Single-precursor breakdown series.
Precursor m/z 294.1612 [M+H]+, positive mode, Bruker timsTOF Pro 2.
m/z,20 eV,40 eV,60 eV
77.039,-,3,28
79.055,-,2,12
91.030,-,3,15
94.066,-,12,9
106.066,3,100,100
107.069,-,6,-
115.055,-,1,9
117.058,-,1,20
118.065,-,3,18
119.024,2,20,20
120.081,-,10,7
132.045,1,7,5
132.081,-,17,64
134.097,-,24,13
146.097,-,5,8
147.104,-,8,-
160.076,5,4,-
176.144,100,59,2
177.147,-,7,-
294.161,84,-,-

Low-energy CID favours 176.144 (C12H18N+), whereas high-energy CID favours 106.066 (C7H8N+).
FORMULA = C18H19N3O
SMILES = CCC1(CC)CN(C(=O)c2cc(C#N)c[nH]2)c2ccccc21
